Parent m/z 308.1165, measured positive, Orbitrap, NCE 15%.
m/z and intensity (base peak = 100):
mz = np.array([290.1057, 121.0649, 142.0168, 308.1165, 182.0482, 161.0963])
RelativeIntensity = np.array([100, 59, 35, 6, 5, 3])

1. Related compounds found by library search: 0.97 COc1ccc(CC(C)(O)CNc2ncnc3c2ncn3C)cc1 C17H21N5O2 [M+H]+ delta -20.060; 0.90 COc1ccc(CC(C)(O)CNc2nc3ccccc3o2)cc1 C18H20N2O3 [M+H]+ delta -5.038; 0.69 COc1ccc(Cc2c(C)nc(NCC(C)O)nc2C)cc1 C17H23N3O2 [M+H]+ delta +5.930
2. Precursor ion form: [M+H]+
3. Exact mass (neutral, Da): 307.1088
4. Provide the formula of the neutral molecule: C15H18ClN3O2
5. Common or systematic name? 1-[(5-Chloropyrimidin-2-yl)amino]-3-(4-methoxyphenyl)-2-methylpropan-2-ol
6. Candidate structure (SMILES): COc1ccc(CC(C)(O)CNc2ncc(Cl)cn2)cc1
